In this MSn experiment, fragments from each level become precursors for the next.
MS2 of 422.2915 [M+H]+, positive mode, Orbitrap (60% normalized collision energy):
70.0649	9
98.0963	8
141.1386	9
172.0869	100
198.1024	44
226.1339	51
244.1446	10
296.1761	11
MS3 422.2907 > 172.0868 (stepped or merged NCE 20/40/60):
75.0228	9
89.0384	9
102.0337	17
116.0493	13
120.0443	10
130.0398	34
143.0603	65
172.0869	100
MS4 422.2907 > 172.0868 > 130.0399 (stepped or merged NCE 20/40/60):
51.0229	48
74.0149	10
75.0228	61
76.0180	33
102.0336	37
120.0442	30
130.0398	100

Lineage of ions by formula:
C25H36N5O+ -(C15H26N2O)-> C10H10N3+ -(C3H6)-> C7H4N3+
FORMULA: C25H35N5O
SMILES: Cc1nnc(N2CCC(OCC#CCN3CCN(C(C)C)CC3)CC2)c2ccccc12
NAME: 1-methyl-4-[4-({4-[4-(propan-2-yl)piperazin-1-yl]but-2-yn-1-yl}oxy)piperidin-1-yl]phthalazine
